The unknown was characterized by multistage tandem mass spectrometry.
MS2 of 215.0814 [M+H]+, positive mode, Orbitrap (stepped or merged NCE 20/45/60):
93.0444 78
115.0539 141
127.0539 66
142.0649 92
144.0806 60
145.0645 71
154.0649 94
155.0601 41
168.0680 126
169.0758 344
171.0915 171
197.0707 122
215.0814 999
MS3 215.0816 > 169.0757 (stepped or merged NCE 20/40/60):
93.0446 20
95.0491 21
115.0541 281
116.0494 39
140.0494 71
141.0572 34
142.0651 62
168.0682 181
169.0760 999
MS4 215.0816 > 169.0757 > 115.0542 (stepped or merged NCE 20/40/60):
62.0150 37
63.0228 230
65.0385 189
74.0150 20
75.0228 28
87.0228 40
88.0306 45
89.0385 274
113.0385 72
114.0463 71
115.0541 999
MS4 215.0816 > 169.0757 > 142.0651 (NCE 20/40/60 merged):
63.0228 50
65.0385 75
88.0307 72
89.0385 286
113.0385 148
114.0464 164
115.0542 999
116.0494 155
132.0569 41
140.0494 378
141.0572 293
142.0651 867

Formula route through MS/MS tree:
C12H11N2O2+ -(CH2O2)-> C11H9N2+ -(C2H2N2)-> C9H7+
C12H11N2O2+ -(CH2O2)-> C11H9N2+ -(CHN)-> C10H8N+
FORMULA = C12H10N2O2
SMILES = Nc1c(C(=O)O)ccnc1-c1ccccc1
